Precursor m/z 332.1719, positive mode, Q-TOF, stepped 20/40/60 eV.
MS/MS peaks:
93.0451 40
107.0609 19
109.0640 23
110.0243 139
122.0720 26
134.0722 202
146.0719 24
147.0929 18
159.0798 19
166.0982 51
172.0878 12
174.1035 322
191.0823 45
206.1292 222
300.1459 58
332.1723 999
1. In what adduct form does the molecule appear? [M+H]+
2. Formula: C16H21N5O3
3. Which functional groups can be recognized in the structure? amide, methoxy, aniline nitrogen, pyrrolidine, pyrimidine
4. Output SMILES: COC1CC(CNC(=O)c2coc(C)n2)N(c2cc(C)ncn2)C1
5. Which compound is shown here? N-{[(2S,4S)-4-methoxy-1-(6-methylpyrimidin-4-yl)pyrrolidin-2-yl]methyl}-2-methyl-1,3-oxazole-4-carboxamide
